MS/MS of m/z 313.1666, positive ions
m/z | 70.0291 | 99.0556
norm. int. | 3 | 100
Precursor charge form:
[M+H]+
Formula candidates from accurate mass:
C14H29FO2S2 (+0.1 ppm), C12H23F3N4S (-0.7 ppm), C17H20N4O2 (+2.2 ppm), C14H24ClF3N2 (+4.2 ppm), C9H25ClN8S (-5.8 ppm); 31 CHNOPSFCl formulas within 10 ppm
Which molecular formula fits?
C17H20N4O2
Which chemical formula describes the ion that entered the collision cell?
C17H21N4O2+
Fragmentation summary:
99.0556 C4H7N2O+
Propose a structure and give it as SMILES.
O=C(NCCn1ccnc1)N1CC=C(c2ccc(O)cc2)CC1
Molecule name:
4-(4-hydroxyphenyl)-N-[2-(1H-imidazol-1-yl)ethyl]-1,2,3,6-tetrahydropyridine-1-carboxamide
Which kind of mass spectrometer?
Bruker timsTOF Pro 2
Which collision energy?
60 eV
Collision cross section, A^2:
171.6
